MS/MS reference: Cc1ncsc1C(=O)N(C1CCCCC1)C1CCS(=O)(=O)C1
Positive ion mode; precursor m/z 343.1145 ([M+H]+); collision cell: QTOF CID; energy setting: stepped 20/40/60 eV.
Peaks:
strong (>30%): 126.0012 261.0371 343.1150
medium (5-30%): 98.0063 100.0219 169.0440
weak (<5%): 83.0859 162.0226 167.0282 168.0359
Collision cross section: 182.2
